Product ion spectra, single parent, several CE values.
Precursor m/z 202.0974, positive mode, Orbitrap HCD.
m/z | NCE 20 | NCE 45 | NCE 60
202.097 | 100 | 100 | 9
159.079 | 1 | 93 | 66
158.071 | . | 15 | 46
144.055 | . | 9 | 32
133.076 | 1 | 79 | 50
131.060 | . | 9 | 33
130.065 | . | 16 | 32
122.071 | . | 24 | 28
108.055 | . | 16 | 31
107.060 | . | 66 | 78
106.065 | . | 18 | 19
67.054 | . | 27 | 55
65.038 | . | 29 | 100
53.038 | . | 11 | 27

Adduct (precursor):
[M+H-H2O]+
Major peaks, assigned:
159.079 C9H9N3+; 158.071 C9H8N3+; 144.055 C8H6N3+; 106.065 C7H8N+
Formula:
C11H13N3O2
Structure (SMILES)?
O=C(O)c1cc(C)n(-c2ccn(C)n2)c1C
